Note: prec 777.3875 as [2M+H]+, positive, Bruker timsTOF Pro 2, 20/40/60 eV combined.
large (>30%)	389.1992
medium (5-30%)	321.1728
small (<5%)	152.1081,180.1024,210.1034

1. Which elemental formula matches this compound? C23H24N4O2
2. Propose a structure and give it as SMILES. O=C(Nc1cccc(-c2nc3ccccc3[nH]2)c1)C1CCCN(C(=O)C2CC2)C1
